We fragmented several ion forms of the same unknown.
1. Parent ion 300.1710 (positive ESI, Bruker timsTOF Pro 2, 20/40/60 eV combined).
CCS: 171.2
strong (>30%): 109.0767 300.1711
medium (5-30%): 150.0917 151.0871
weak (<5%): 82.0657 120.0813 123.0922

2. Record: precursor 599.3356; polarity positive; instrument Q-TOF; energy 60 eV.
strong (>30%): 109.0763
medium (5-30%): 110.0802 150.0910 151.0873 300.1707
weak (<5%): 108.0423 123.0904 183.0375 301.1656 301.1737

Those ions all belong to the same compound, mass 299.1637 from 300.1710 as [M+H]+; 299.1642 from 599.3356 as [2M+H]+.
1. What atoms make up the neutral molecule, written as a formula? C17H21N3O2
2. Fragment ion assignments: from the [2M+H]+ precursor, 300.1707 C17H22N3O2+, 151.0873 C8H11N2O+, 150.0910 C9H12NO+, 109.0763 C6H9N2+
3. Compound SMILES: Cc1c(CCC(=O)N2c3ccccc3OCC2C)cnn1C
